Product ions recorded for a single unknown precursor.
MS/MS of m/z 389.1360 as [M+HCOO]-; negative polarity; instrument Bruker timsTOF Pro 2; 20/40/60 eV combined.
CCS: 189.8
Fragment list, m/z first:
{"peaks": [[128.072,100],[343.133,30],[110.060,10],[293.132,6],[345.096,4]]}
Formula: C16H22F2N2O2S
Structure, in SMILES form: CC(NCC1(C(N)=O)CCOCC1)c1ccc(SC(F)F)cc1
